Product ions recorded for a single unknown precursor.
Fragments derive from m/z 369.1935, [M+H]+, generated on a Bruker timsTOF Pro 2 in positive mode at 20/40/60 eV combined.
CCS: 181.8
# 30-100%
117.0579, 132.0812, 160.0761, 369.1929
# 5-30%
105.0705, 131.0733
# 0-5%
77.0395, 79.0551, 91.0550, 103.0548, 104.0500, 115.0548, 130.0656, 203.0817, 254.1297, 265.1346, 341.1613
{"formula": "C20H24N4O3", "smiles": "COCc1nnc(C23CCC2CCN3C(=O)c2ccc(C3CC3)nc2C)o1"}
